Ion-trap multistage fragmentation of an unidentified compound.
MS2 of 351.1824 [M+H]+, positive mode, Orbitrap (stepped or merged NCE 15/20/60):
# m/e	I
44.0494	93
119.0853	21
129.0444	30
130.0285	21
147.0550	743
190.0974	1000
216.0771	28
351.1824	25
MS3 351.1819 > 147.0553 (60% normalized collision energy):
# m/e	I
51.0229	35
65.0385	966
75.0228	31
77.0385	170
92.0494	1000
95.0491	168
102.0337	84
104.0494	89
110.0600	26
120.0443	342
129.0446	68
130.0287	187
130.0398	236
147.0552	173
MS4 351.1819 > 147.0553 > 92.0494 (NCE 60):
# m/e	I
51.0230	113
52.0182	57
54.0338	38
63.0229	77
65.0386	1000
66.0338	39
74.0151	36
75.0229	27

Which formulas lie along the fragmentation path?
C20H23N4O2+ -(C12H16N2O)-> C8H7N2O+ -(C2HNO)-> C6H6N+
Q: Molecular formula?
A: C20H22N4O2
Q: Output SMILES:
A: Cc1cccc(CCNC(=O)N(C)Cc2nc3ccccc3c(=O)[nH]2)c1
